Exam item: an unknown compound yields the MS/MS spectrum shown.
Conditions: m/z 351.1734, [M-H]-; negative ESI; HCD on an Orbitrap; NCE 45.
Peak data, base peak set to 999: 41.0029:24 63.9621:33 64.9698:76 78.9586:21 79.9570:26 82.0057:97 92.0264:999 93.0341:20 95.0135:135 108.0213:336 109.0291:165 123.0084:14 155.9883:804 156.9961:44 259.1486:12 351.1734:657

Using [M-H]-, the arithmetic 351.1734 + 1.0073 gives 352.1807 Da for M.
Within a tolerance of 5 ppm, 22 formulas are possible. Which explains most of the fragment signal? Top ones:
C11H25FN8O2S +0.4 ppm, 67%
C12H29N6O2PS -1.0 ppm, 67%
C18H28N2O3S -3.9 ppm, 99%
In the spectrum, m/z 155.9883 is attributed to C6H4O3S- from C18H28N2O3S, which C11H25FN8O2S cannot reproduce.
Top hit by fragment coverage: C18H28N2O3S [-3.9 ppm, RDBE 6]
Key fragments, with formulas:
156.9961 C6H5O3S-, loss of C12H22N2
155.9883 C6H4O3S-, loss of C12H23N2
92.0264 C6H4O-, loss of C12H23N2O2S
64.9698 HO2S-, loss of C18H26N2O
63.9621 O2S-, loss of C18H27N2O
Cleaved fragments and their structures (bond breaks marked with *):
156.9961 *S(=O)(=O)c1cccc(O)c1
155.9883 *S(=O)(=O)c1cccc(O)c1
92.0264 *c1cccc(O)c1
Confirmed: CC1CCN(CCC2CCCN2S(=O)(=O)c2cccc(O)c2)CC1 (C18H28N2O3S).
Record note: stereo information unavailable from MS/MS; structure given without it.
